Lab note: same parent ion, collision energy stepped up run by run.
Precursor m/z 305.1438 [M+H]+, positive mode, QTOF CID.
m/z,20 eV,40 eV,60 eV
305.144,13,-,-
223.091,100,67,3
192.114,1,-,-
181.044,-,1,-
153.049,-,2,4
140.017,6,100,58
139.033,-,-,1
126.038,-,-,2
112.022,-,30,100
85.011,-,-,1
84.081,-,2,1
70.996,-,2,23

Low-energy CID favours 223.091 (C11H15N2OS+), whereas high-energy CID favours 112.022 (C5H6NS+).
fragments	223.091 C11H15N2OS+; 140.017 C6H6NOS+; 112.022 C5H6NS+
formula	C15H20N4OS
smiles	Cc1cnn(CC2CCCN2C(=O)c2sc(C)nc2C)c1
